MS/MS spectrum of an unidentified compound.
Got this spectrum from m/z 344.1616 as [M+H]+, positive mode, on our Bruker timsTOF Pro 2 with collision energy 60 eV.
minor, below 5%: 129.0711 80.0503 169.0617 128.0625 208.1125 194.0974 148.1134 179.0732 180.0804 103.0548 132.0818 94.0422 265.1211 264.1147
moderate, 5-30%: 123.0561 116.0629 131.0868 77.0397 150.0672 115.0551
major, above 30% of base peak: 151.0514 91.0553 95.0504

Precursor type [M+H]+; M(neutral) = 344.1616 - 1.0073 = 343.1543 Da.
At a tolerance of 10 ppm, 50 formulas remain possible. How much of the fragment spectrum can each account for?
C11H21N9O2S +1.3 ppm, 100%
C18H21N3O4 +3.3 ppm, 100%
C12H22N7O3P +6.3 ppm, 100%
C15H25N3O4S -6.6 ppm, 100%
C13H19F2N7O2 -7.3 ppm, 100%
Fragment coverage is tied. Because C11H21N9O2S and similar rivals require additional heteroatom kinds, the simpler C18H21N3O4 is chosen (+3.3 ppm; RDBE 10).
So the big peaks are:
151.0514 C7H7N2O2+, loss of C11H15NO2
131.0868 C10H11+, loss of C8H11N3O4
123.0561 C6H7N2O+, loss of C12H15NO3
116.0629 C9H8+, loss of C9H14N3O4
91.0553 C7H7+, loss of C11H15N3O4
This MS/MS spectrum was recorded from CCC(CNC(=O)c1c(C)c(C)n[nH]c1=O)(C(=O)O)c1ccccc1, which has the formula C18H21N3O4.
